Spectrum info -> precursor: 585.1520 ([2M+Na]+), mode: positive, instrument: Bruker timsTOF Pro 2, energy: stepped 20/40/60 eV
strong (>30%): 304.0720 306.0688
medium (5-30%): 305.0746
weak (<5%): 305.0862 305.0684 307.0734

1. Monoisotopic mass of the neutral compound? 281.0819
2. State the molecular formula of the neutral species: C14H16ClNO3
